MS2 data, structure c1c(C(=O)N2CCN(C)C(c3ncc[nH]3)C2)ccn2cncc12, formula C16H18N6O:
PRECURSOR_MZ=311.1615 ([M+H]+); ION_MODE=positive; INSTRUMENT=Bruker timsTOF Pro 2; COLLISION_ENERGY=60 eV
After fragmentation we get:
mz=90.035; RelativeIntensity=240
mz=98.084; RelativeIntensity=43; assignment=C5H10N2+
mz=117.045; RelativeIntensity=999; assignment=C7H5N2+
mz=145.040; RelativeIntensity=468; assignment=C8H5N2O+
mz=213.114; RelativeIntensity=64; assignment=C12H13N4+
